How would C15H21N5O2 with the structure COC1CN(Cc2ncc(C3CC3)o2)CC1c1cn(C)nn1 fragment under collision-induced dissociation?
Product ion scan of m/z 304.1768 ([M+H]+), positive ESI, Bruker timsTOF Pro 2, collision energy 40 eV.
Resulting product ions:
Strong (over 30%):
122.0607	126.0922	135.0924	136.0999	195.1250
Medium (5 to 30%):
94.0661	109.0777	122.0838
CCS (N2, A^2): 173.7
